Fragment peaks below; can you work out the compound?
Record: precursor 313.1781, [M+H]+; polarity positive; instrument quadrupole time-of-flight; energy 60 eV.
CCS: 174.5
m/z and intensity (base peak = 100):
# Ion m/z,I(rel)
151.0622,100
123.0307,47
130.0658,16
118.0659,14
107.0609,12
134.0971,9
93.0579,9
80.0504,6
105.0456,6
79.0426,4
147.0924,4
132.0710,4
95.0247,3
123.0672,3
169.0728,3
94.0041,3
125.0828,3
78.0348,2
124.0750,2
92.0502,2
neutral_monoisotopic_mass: 312.1699
Which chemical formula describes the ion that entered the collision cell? C16H21N6O+
Which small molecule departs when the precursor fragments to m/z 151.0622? C10H14N2
Molecular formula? C16H20N6O
Proposed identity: 4-(3,3-dimethyl-1-{4H,5H,6H,7H-[1,2,4]triazolo[1,5-a]pyrimidine-2-carbonyl}azetidin-2-yl)pyridine
Candidate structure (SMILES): C1N(C(=O)c2nc3n(n2)CCCN3)C(c2ccncc2)C1(C)C
